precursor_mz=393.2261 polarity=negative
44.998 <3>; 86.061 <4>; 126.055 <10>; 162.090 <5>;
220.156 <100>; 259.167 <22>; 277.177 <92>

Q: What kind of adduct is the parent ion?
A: [M+HCOO]-
Q: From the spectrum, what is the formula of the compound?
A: C17H28N6O2
Q: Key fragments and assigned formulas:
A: 277.177 C13H21N6O-, 126.055 C6H8NO2-, 86.061 C4H8NO-
Q: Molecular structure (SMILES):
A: CCCC(=O)NCC(=O)Nc1c(C)nc(N2CCN(C)CC2)nc1C
Q: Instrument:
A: Orbitrap ID-X
Q: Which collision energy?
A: 60% (normalized)
